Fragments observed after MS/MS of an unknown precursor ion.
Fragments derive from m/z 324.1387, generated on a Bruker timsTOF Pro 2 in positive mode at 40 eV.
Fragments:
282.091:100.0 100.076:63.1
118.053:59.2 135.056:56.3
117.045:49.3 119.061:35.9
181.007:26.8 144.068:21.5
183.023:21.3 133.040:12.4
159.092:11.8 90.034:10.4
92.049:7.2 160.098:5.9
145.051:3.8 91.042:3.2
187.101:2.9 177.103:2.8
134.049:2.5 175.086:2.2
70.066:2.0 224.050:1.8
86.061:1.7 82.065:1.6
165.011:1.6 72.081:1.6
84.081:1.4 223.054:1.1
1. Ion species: [M+H]+
2. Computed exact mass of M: 323.1304
3. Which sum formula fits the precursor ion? C15H22N3O3S+
4. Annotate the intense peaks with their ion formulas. 282.091 C12H16N3O3S+, 181.007 C7H5N2O2S+, 159.092 C10H11N2+, 144.068 C9H8N2+, 119.061 C7H7N2+, 118.053 C7H6N2+, 117.045 C7H5N2+, 100.076 C5H10NO+
5. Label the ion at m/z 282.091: C12H16N3O3S+
6. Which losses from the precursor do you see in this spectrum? C3H6 (propene) to 282.091
7. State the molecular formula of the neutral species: C15H21N3O3S
8. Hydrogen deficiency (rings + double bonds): 7
9. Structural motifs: sulfonamide, benzene ring, morpholine, pyrazole
10. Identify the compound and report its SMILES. CC1COCCN1S(=O)(=O)c1ccc2c(cnn2C(C)C)c1
